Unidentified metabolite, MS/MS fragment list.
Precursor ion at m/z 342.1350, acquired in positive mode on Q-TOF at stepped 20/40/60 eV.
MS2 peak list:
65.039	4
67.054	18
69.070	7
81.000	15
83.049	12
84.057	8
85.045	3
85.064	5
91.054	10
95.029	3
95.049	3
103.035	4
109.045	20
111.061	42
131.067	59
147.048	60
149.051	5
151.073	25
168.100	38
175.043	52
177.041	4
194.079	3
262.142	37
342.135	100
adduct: [M+H]+
formula: C14H22F3NO3S
smiles: CS(=O)(=O)CC1(CC(=O)NC2CCCCC2C(F)(F)F)CC1
